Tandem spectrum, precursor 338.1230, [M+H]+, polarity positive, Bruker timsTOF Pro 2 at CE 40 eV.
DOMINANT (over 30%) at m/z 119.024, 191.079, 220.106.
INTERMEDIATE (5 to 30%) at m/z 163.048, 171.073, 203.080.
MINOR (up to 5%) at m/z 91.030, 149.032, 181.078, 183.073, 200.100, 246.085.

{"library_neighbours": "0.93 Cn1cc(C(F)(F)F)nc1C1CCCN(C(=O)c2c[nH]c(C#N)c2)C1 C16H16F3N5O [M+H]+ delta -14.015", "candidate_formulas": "C10H20FN7OS2 (+0.7 ppm), C15H14F3N5O (+2.0 ppm), C14H25Cl2N3S (+3.3 ppm), C14H24FNO3S2 (-7.2 ppm), C10H21F2NO9 (-8.1 ppm); 57 CHNOPSFCl formulas within 10 ppm", "formula": "C15H14F3N5O", "fragments": "220.106 C9H13F3N3+; 203.080 C9H10F3N2+; 191.079 C8H10F3N2+; 171.073 C8H9F2N2+; 163.048 C6H6F3N2+; 149.032 C5H4F3N2+; 119.024 C6H3N2O+", "groups": "amide; nitrile; piperidine; imidazole; trifluoromethyl", "smiles": "N#Cc1cc(C(=O)N2CCCC(c3ncc(C(F)(F)F)[nH]3)C2)c[nH]1"}
